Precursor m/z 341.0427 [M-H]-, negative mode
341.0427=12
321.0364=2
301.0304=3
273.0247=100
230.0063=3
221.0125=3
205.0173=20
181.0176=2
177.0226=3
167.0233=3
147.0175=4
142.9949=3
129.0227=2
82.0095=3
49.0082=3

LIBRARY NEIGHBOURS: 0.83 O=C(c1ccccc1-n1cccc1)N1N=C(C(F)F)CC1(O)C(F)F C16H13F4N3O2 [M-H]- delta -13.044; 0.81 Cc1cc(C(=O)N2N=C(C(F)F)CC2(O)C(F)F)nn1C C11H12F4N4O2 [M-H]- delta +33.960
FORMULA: C11H11ClF4N4O2
FRAGMENTS: 167.0233 C5H3F4N2-; 147.0175 C5H2F3N2-
SMILES: N1(C(=O)c2nn(C)c(C)c2Cl)N=C(C(F)F)CC1(O)C(F)F
INSTRUMENT: Orbitrap ID-X, MSn scans merged into one pseudo-MS2
COLLISION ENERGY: stepped or merged NCE 20/30/40/60
